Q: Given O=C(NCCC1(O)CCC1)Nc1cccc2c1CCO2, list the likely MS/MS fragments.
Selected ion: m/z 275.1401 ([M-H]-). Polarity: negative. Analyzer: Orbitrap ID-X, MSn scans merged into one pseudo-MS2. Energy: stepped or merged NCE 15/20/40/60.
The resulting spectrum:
minor (≤ 5 %): m/z 275.1400 [C15H19N2O3-] 132.0451 [C8H6NO-] 70.0296 [C3H4NO-] 67.0187 [C4H3O-]
intermediate (5–30 %): m/z 112.0403 [C5H6NO2-] 66.0346 [C4H4N-] 58.0295 [C2H4NO-]
dominant (> 30 %): m/z 140.0711 [C7H10NO2-] 134.0609 [C8H8NO-] 41.9983 [CNO-]
